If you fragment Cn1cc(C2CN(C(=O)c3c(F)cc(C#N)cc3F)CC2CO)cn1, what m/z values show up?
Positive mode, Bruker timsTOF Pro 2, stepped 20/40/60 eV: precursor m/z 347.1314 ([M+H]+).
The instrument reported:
347.1320:70[C17H17F2N4O2+] 329.1217:6[C17H15F2N4O+] 265.0789:3[C13H11F2N2O2+] 166.0111:100[C8H2F2NO+] 153.1027:3[C8H13N2O+] 147.0920:21[C9H11N2+] 138.0154:8[C7H2F2N+] 135.0921:7[C8H11N2+] 121.0765:4[C7H9N2+] 106.0639:4[C7H8N+] 95.0609:14[C5H7N2+] 88.0188:4
Ion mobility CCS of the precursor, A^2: 185.6
